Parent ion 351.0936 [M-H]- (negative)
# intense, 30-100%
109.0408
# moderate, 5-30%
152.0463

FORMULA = C15H17FN4O3S
FRAGMENTS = 109.0408 C5H5N2O-
GROUPS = amide, methoxy, carbamate, benzene ring, aryl fluoride
SMILES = COC(=O)NC(C)(C)C(=O)Nc1nnc(Cc2ccc(F)cc2)s1
INSTRUMENT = Bruker timsTOF Pro 2
COLLISION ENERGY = 60 eV
CCS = 190.1
